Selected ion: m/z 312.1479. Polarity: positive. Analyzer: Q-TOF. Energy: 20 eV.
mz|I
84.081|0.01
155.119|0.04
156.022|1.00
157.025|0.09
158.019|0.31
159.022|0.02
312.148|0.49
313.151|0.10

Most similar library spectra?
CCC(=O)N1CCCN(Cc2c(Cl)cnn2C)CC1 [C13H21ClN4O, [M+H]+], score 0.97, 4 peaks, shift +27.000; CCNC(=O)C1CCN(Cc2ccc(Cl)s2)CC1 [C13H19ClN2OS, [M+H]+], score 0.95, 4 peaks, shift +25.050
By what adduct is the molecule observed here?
[M+H]+
Formula:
C15H22ClN3O2
Lost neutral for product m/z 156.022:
C8H16N2O
What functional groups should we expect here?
lactam, methoxy, tertiary amine, pyridine, aryl chloride
SMILES:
COc1ncc(CN2CCCCCNC(=O)CC2)cc1Cl
